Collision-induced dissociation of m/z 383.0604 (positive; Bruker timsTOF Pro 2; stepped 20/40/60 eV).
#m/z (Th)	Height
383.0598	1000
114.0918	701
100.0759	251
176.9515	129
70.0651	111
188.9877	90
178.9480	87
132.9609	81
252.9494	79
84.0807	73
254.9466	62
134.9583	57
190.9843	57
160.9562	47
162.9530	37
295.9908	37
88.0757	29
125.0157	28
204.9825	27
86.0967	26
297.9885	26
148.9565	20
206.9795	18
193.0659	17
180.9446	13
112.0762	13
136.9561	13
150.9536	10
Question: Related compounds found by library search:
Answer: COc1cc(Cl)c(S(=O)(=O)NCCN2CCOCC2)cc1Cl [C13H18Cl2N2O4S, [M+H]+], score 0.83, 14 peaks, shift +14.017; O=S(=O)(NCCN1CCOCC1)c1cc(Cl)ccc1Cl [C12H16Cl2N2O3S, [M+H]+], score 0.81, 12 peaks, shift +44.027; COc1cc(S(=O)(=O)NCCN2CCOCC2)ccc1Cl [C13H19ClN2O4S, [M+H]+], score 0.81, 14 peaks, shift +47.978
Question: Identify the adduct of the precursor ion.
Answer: [M+H]+
Question: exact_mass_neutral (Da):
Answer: 382.0521
Question: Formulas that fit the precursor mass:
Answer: C12H25Cl2O5PS (-1.6 ppm), C14H20Cl2N2O4S (+2.7 ppm), C10H24ClN2O5PS2 (-5.6 ppm), C10H13Cl2F5N6 (+8.5 ppm); 204 CHNOPSFCl formulas within 10 ppm
Question: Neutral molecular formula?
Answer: C14H20Cl2N2O4S
Question: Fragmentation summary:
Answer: 114.0918 C6H12NO+, 100.0759 C5H10NO+, 70.0651 C4H8N+
Question: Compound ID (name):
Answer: 2,5-dichloro-4-ethoxy-N-[2-(morpholin-4-yl)ethyl]benzene-1-sulfonamide
Question: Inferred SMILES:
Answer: CCOc1cc(Cl)c(S(=O)(=O)NCCN2CCOCC2)cc1Cl
